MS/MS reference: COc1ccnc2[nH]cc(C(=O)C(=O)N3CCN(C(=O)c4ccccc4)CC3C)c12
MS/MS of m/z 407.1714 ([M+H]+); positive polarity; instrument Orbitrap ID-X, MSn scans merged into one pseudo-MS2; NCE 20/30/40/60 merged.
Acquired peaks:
51.023 ... 4
63.023 ... 8
77.026 ... 4
90.034 ... 10
95.049 ... 5
105.033 ... 5
117.045 ... 17
132.032 ... 6
145.040 ... 10
150.042 ... 13
175.050 ... 100
178.037 ... 25
